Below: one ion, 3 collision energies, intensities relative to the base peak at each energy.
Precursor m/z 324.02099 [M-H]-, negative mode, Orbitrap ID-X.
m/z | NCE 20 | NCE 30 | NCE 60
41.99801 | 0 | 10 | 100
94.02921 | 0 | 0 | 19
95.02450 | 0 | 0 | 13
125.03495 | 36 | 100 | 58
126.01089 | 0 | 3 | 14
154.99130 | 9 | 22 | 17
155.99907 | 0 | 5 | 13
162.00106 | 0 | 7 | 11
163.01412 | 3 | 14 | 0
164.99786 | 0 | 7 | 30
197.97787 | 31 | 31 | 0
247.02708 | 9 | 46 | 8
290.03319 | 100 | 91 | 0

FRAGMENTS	197.97787 C8H5ClNOS-; 125.03495 C5H5N2O2-; 95.02450 C4H3N2O-; 41.99801 CNO-
FORMULA	C13H12ClN3O3S
SMILES	O=C(CSCc1cc(=O)[nH]c(=O)[nH]1)Nc1ccc(Cl)cc1
